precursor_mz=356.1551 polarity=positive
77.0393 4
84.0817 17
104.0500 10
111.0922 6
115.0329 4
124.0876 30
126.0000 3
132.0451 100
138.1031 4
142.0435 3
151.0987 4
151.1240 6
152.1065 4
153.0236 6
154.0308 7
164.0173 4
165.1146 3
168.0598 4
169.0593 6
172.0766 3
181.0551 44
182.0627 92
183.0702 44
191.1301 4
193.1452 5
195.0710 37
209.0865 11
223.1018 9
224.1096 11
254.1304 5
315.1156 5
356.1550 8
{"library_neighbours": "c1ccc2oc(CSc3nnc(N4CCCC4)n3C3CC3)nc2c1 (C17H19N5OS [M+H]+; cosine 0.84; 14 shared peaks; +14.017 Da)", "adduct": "[M+H]+", "formula": "C18H21N5OS", "fragments": "223.1018 C10H15N4S+; 209.0865 C9H13N4S+; 195.0710 C8H11N4S+; 183.0702 C7H11N4S+; 181.0551 C7H9N4S+; 132.0451 C8H6NO+; 104.0500 C7H6N+; 84.0817 C5H10N+", "diagnostic_ions": "84.0817 = tetrahydropyridinium (piperidine type)", "rdbe": "11", "smiles": "c1ccc2oc(CSc3nnc(N4CCCCC4)n3C3CC3)nc2c1", "instrument": "Bruker timsTOF Pro 2", "collision_energy": "40 eV", "ccs": "185.0"}
